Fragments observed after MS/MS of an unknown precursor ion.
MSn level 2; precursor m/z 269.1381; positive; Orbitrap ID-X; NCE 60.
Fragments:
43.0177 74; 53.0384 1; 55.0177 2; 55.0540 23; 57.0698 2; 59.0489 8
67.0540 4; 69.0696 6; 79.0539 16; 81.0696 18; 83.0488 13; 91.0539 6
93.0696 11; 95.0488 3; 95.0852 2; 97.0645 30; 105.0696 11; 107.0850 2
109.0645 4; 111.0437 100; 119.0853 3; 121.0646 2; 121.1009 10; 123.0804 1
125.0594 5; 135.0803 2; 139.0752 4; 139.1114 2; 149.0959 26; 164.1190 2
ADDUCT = [M+H-H2O]+
NEUTRAL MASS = 286.1416
PRECURSOR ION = C14H21O5+
FORMULA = C14H22O6
CLASS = Lipids and lipid-like molecules > Fatty Acyls > Fatty alcohols
GROUPS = ester; lactone; ketone; alcohol; methoxy
SMILES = CCC(C)(C(=O)CC1C(=O)OC(C)(O)C1C)C(=O)OC
NAME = methyl 2-ethyl-4-[(3R,4R,5S)-5-hydroxy-4,5-dimethyl-2-oxooxolan-3-yl]-2-methyl-3-oxobutanoate
MAIN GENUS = Curvularia
